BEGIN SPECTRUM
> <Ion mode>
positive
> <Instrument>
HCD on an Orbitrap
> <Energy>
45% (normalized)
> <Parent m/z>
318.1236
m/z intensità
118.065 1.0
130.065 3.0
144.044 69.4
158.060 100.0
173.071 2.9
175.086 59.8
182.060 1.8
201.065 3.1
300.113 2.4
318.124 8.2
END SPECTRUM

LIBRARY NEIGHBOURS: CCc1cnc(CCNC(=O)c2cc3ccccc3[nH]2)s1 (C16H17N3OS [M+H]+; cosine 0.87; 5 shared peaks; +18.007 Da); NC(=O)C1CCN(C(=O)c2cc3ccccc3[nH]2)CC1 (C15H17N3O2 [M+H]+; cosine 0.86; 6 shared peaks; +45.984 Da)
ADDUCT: [M+H]+
NEUTRAL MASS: 317.1164
FORMULA: C19H15N3O2
PRECURSOR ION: C19H16N3O2+
SMILES: O=C(NCc1ccc(-c2ccoc2)nc1)c1c[nH]c2ccccc12
